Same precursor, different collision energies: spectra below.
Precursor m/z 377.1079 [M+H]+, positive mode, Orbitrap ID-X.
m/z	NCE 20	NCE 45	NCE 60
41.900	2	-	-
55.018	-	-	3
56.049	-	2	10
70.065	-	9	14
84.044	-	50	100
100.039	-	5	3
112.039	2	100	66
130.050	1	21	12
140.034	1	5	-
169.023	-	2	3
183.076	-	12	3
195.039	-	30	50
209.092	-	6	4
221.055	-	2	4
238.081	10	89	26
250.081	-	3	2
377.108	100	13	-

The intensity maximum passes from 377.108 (C17H18FN4O3S+) at low energy to 84.044 (C4H6NO+) at high energy.
{"formula": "C17H17FN4O3S", "smiles": "C1(=O)CCC(=O)N1CC(=O)N1CCN(c2nc3c(F)cccc3s2)CC1"}
